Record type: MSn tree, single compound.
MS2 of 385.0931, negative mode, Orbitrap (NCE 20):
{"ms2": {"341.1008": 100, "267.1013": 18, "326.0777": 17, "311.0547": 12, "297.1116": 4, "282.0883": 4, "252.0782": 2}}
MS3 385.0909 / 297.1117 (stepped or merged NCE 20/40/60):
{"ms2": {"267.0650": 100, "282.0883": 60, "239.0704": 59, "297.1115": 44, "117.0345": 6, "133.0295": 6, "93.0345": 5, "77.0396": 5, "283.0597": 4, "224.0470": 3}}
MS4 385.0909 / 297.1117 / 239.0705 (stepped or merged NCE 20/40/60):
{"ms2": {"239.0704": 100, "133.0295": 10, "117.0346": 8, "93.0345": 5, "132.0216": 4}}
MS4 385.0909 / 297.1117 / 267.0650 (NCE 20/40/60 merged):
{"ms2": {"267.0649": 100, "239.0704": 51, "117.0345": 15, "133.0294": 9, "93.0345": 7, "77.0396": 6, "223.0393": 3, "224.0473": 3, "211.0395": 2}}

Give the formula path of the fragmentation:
C20H17O8-, minus C2O4 gives C18H17O4-, minus C3H6O gives C15H11O3-
C20H17O8-, minus C2O4 gives C18H17O4-, minus C2H6 gives C16H11O4-
Question: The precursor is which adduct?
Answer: [M-H]-
Question: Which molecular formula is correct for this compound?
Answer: C20H18O8
Question: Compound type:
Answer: Benzene and substituted derivatives / Biphenyls and derivatives
Question: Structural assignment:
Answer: COc1c(C2=CC(=O)CC(OC)C(=O)O2)cc(O)c(-c2ccc(O)cc2)c1O
Question: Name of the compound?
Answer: 7-[3,5-dihydroxy-4-(4-hydroxyphenyl)-2-methoxyphenyl]-3-methoxy-3,4-dihydrooxepine-2,5-dione
